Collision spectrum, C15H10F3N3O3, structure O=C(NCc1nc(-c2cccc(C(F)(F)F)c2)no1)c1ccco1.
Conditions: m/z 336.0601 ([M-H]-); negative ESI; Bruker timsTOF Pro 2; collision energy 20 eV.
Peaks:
<peaks>
165.030 (100.0)
110.025 (43.9) C5H4NO2-
138.018 (6.1)
336.061 (5.8) C15H9F3N3O3-
</peaks>
